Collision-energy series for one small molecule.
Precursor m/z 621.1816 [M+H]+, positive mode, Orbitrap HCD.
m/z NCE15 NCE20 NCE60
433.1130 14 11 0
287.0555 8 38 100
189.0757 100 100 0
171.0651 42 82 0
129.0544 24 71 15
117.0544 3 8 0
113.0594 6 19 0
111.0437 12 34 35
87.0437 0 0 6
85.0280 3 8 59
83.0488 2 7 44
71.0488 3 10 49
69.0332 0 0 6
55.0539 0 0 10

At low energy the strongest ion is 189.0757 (C8H13O5+), but at high energy 287.0555 (C15H11O6+) outgrows it.
Identify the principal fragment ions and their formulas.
433.1130 C21H21O10+; 287.0555 C15H11O6+; 189.0757 C8H13O5+; 171.0651 C8H11O4+; 129.0544 C6H9O3+; 113.0594 C6H9O2+; 111.0437 C6H7O2+; 85.0280 C4H5O2+
Q: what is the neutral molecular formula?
C29H32O15
So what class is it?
Phenylpropanoids and polyketides > Flavonoids > Flavonoid glycosides
Natural-product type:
Shikimates and Phenylpropanoids > Flavonoids > Flavonols
Predicted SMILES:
CC(=O)OC1C(O)C(C)OC(Oc2c(-c3ccc(O)cc3)oc3cc(OC4OC(C)C(O)C(O)C4O)cc(O)c3c2=O)C1O
Name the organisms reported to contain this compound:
Psacalium megaphyllum
